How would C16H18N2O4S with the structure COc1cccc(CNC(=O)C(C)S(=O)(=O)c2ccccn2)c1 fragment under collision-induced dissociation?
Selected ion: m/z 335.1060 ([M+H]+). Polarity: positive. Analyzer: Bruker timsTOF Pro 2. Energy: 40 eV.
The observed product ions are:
77.0391 5
78.0345 16
78.0472 2
91.0549 27
106.0426 3
121.0653 100
126.0013 9
170.0274 3
198.0227 25
CCS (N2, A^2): 178.4
